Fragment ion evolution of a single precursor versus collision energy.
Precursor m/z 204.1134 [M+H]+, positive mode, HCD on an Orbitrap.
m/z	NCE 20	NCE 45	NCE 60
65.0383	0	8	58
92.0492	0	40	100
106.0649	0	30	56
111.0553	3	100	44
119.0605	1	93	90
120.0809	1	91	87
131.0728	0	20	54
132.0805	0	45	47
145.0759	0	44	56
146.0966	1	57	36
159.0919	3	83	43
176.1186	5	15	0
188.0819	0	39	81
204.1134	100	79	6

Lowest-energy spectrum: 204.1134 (C11H14N3O+) on top. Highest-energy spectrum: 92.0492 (C6H6N+) on top.
Question: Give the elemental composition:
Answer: C11H13N3O
Question: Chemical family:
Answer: Benzenoids > Benzene and substituted derivatives > Aniline and substituted anilines
Question: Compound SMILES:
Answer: CC1CC(=O)NN=C1c1ccc(N)cc1
